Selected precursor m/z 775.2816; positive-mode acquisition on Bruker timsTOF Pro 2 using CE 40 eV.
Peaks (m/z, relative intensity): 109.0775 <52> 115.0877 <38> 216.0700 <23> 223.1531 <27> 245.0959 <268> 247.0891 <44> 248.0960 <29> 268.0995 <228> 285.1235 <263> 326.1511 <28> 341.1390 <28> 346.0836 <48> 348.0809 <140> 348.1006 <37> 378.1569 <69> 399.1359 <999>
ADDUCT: [2M+Na]+
NEUTRAL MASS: 376.1457
FORMULA: C19H24N2O4S
FRAGMENTS: 115.0877 C5H11N2O+, 109.0775 C6H9N2+
RDBE: 9
GROUPS: sulfone; urea; benzene ring; piperidine; furan
SMILES: Cc1c(CNC(=O)N2CCCC3(CCS(=O)(=O)C3)C2)oc2ccccc12
